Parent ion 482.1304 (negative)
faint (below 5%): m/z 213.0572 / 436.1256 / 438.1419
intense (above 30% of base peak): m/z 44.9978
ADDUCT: [M+HCOO]-
CANDIDATE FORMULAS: C22H20FN5O2S (+0.1 ppm), C10H29ClN9O2PS2 (+2.3 ppm), C10H23F3N9O3PS (-2.8 ppm), C23H21FN3O3P (+4.0 ppm), C17H23N7O3S2 (+4.2 ppm); 108 CHNOPSFCl formulas within 5 ppm
FORMULA: C22H20FN5O2S
SMILES: COc1ccccc1CCNC(=O)CSc1nnc2ccc(-c3ccc(F)cc3)nn12
INSTRUMENT: Orbitrap ID-X
COLLISION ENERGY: merged NCE 15/20/60
